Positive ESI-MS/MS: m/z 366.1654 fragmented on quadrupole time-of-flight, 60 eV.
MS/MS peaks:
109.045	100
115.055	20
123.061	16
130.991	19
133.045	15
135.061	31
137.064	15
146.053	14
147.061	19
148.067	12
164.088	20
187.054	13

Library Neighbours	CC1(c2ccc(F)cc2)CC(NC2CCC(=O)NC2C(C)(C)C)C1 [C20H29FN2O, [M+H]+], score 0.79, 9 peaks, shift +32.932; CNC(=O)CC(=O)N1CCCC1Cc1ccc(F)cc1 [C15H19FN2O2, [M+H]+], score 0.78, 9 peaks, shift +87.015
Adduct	[M+H]+
Candidate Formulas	C18H24FN3O2S (+2.2 ppm), C11H21F2N9OS (+6.4 ppm), C16H23F4N3S (+8.9 ppm), C17H23F4NO3 (-9.0 ppm), C15H25ClF5NO (+10.0 ppm); 70 CHNOPSFCl formulas within 10 ppm
Formula	C18H24FN3O2S
Precursor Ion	C18H25FN3O2S+
Smiles	CC(C)Cn1cnc(S(=O)(=O)N2CC(c3ccc(F)cc3)CC2C)c1
Name	4-{[4-(4-fluorophenyl)-2-methylpyrrolidin-1-yl]sulfonyl}-1-(2-methylpropyl)-1H-imidazole
